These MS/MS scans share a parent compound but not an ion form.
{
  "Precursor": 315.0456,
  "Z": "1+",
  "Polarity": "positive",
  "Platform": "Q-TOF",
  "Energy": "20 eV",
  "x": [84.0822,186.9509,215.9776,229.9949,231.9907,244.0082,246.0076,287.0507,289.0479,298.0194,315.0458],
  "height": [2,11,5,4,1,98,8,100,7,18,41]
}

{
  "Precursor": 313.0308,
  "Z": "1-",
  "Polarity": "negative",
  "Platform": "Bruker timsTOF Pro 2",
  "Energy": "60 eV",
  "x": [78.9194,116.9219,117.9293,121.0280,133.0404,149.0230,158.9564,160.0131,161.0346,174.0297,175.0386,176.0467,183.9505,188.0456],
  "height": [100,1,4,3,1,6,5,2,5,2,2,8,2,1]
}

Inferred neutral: 314.0383 from 315.0456 as [M+H]+, 314.0381 from 313.0308 as [M-H]-
Formula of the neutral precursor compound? C11H15BrN4O2. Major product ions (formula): from the [M-H]- precursor, 176.0467 C8H6N3O2-, 161.0346 C8H5N2O2-, 158.9564 C4H4BrN2-, 121.0280 C7H5O2-, 78.9194 Br-. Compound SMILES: C1CNC(=O)C(C)N(C(=O)c2[nH]nc(C)c2Br)C1. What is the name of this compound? (3S)-4-(4-bromo-3-methyl-1H-pyrazole-5-carbonyl)-3-methyl-1,4-diazepan-2-one.
